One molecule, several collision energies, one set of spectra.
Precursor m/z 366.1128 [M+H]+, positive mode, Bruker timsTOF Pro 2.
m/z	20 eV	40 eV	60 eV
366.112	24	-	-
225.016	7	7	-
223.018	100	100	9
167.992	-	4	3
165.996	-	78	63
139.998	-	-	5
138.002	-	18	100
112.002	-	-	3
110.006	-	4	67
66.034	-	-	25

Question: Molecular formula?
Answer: C16H19N3O5S
Question: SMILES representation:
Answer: COC(=O)C1CCN(C(=O)c2cc3c(=O)n(C)c(=O)n(C)c3s2)CC1
Question: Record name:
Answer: methyl 1-(1,3-dimethyl-2,4-dioxo-1,2,3,4-tetrahydrothieno[2,3-d]pyrimidine-6-carbonyl)piperidine-4-carboxylate
